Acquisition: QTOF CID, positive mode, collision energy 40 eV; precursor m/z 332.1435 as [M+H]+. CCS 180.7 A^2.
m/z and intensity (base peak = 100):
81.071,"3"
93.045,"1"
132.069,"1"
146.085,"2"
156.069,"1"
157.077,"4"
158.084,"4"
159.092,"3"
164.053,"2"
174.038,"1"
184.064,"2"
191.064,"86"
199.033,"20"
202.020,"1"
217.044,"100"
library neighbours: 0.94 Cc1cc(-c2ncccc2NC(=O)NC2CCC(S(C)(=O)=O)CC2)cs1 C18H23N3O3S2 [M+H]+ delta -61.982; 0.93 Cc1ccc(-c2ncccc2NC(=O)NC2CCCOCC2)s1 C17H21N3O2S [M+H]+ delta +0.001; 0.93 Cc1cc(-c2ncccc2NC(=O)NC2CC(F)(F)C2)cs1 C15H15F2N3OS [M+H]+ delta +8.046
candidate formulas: C17H21N3O2S (+2.3 ppm), C16H23ClFNO3 (+3.5 ppm), C19H22ClNO2 (+7.0 ppm), C14H22F5NS (-9.3 ppm); 55 CHNOPSFCl formulas within 10 ppm
formula: C17H21N3O2S
precursor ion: C17H22N3O2S+
fragments: 217.044 C11H9N2OS+; 199.033 C11H7N2S+; 191.064 C10H11N2S+; 81.071 C6H9+
smiles: Cc1cc(-c2ncccc2NC(=O)NC2(CO)CCCC2)cs1
